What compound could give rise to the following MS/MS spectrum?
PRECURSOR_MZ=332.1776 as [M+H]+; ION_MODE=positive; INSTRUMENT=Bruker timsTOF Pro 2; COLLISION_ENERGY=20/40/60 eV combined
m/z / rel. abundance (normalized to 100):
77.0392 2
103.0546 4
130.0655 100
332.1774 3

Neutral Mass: 331.1696
Precursor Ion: C18H23FN3O2+
Fragments: 130.0655 C9H8N+
Formula: C18H22FN3O2
Groups: amide; tertiary amine; benzene ring; indole; morpholine; pyrrolidine
Smiles: N1(C(=O)C2CC(F)CN2Cc2cccc3[nH]ccc23)CCOCC1
